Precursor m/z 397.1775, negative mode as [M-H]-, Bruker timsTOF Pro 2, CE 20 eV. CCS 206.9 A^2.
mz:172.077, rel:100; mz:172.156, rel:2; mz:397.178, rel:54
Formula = C22H26N2O5
Precursor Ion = C22H25N2O5-
Rdbe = 11
Smiles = CCc1ccc(-c2cc(C(=O)N3CC4(CCOCC4)CC3CC(=O)O)no2)cc1
Name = 2-{2-[5-(4-ethylphenyl)-1,2-oxazole-3-carbonyl]-8-oxa-2-azaspiro[4.5]decan-3-yl}acetic acid
